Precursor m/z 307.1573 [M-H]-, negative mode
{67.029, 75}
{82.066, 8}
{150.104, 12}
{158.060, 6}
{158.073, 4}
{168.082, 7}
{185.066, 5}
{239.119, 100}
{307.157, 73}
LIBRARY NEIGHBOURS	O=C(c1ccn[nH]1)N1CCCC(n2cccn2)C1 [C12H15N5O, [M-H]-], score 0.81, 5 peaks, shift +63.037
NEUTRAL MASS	308.1637
FORMULA	C18H20N4O
FRAGMENTS	239.119 C15H15N2O-, 150.104 C8H12N3-, 67.029 C3H3N2-
GROUPS	amide, benzene ring, indole, piperidine, pyrazole
SMILES	Cc1[nH]c2ccccc2c1C(=O)N1CCCC(n2cccn2)C1
INSTRUMENT	Bruker timsTOF Pro 2
COLLISION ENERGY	40 eV
CCS	175.0
